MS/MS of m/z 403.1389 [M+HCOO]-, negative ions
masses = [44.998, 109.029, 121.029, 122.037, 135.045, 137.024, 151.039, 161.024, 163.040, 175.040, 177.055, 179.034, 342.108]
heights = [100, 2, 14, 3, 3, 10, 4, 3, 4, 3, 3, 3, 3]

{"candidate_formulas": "C13H25ClF2N4OS (+0.4 ppm), C12H26N2O8S (-0.8 ppm), C20H22O6 (-2.6 ppm), C18H21F3O4 (+4.2 ppm); 40 CHNOPSFCl formulas within 5 ppm", "formula": "C20H22O6", "precursor_ion": "C21H23O8-", "fragments": "163.040 C9H7O3-; 151.039 C8H7O3-; 137.024 C7H5O3-; 135.045 C8H7O2-; 121.029 C7H5O2-", "class": "Lignans, neolignans and related compounds / Furanoid lignans", "name": "Clemaphenol A", "smiles": "COc1ccc(C2OCC3C(c4ccc(OC)c(O)c4)OCC23)cc1O", "instrument": "Orbitrap ID-X", "collision_energy": "NCE 60%"}
